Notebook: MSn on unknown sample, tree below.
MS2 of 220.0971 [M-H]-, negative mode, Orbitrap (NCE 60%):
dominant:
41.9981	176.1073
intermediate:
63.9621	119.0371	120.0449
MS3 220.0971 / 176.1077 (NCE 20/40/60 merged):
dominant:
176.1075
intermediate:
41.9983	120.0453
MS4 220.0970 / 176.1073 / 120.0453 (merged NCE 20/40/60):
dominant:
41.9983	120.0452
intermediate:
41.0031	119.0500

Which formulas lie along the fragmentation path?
C12H14NO3-, minus CO2 gives C11H14NO-, minus C4H8 gives C7H6NO-
- Identify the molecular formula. C12H15NO3
- Tentative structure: CC(C)(C)NC(=O)c1ccc(C(=O)O)cc1
